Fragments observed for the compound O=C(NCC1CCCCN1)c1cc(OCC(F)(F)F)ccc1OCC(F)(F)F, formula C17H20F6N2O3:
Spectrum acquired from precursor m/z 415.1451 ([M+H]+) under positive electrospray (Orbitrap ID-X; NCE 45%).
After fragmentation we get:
98.0962 | 1.00
81.0697 | 0.48
301.0301 | 0.41
119.0853 | 0.24
398.1200 | 0.22
79.0540 | 0.12
232.0973 | 0.12
44.0494 | 0.09
105.0334 | 0.09
84.0805 | 0.08
82.0649 | 0.06
315.1093 | 0.05
